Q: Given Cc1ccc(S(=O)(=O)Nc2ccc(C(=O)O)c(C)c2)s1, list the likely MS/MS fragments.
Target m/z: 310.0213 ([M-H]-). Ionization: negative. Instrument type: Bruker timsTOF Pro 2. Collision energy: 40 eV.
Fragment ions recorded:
> 30 %: 97.013; 105.059; 111.015; 266.032 | 5–30 %: 96.004; 168.081; 202.070 | ≤ 5 %: 113.007
CCS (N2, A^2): 169.5
